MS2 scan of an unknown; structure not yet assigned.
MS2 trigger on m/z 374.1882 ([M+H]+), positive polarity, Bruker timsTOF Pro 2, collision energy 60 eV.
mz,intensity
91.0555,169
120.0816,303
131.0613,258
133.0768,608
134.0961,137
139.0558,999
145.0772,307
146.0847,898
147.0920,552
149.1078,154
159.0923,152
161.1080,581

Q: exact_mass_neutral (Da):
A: 373.1802
Q: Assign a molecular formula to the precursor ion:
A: C20H25FN3O3+
Q: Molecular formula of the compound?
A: C20H24FN3O3
Q: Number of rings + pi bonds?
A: 10
Q: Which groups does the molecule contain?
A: amide; methoxy; benzene ring; imidazole; aryl fluoride
Q: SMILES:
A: O=C(Cc1ccc(OC)cc1F)N1CCc2c(ncn2C)C12CCOCC2
